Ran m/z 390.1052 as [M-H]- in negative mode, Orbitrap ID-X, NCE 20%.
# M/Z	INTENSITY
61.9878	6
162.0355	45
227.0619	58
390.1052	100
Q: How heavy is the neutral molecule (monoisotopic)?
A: 391.1132
Q: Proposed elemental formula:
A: C22H15F2N3O2
Q: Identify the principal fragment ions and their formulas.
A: 162.0355 C12H4N-
Q: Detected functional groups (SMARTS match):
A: amide, benzene ring, pyridine, aryl fluoride
Q: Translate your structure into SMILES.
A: c1(C(NC(=O)c2cc(=O)[nH]c3ccc(F)cc23)c2cccc(F)c2)ccccn1
